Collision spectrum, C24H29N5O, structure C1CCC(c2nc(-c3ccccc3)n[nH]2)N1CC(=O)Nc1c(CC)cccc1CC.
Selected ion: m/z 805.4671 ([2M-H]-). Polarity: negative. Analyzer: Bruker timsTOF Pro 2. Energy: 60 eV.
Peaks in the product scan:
# 30-100%
225.116; 402.230
# 5-30%
148.112; 205.135; 253.109
# 0-5%
144.057; 184.087
